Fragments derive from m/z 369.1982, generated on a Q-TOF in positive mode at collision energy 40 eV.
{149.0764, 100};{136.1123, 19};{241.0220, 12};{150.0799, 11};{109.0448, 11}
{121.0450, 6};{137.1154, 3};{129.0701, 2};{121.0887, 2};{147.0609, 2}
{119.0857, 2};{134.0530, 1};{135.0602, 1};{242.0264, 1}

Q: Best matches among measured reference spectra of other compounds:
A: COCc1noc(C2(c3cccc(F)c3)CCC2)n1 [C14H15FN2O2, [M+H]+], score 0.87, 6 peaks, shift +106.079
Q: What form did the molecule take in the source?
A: [M+H]+
Q: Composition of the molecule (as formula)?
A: C22H25FN2O2
Q: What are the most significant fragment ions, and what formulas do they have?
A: 149.0764 C10H10F+, 136.1123 C9H14N+, 121.0450 C8H6F+, 109.0448 C7H6F+
Q: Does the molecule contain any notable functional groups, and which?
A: amide; benzene ring; aryl fluoride
Q: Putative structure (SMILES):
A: C(=O)(CNC(=O)C1(c2cccc(F)c2)CCC1)Nc1c(C)cc(C)cc1C
Q: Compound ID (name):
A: 2-{[1-(3-fluorophenyl)cyclobutyl]formamido}-N-(2,4,6-trimethylphenyl)acetamide
